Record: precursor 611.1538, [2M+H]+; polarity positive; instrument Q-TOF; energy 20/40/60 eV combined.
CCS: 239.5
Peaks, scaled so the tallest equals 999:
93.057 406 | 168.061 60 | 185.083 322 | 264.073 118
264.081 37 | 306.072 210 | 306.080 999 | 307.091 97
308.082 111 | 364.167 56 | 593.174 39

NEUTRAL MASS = 305.0722
PRECURSOR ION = C30H31N2O8S2+
FORMULA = C15H15NO4S
GROUPS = amide; sulfone; benzene ring
SMILES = CC(=O)Nc1ccc(Oc2ccc(S(C)(=O)=O)cc2)cc1
